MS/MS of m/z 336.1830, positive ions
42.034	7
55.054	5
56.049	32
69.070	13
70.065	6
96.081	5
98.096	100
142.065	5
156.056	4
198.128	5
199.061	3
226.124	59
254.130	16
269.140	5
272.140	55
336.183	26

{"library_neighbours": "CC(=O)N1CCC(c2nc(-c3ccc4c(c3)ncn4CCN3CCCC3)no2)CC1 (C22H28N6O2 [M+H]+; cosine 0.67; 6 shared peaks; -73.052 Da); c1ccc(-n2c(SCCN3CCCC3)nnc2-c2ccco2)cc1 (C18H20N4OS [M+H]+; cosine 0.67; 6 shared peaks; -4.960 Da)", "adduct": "[M+H]+", "formula": "C19H21N5O", "precursor_ion": "C19H22N5O+", "fragments": "98.096 C6H12N+, 70.065 C4H8N+, 69.070 C5H9+, 56.049 C3H6N+, 42.034 C2H4N+", "name": "1-(3-CYCLOPROPYL-1,2,4-OXADIAZOL-5-YL)-4-(4-METHYLPIPERIDIN-1-YL)PHTHALAZINE", "smiles": "CC1CCN(c2nnc(-c3nc(C4CC4)no3)c3ccccc23)CC1", "instrument": "Orbitrap ID-X", "collision_energy": "NCE 45%"}
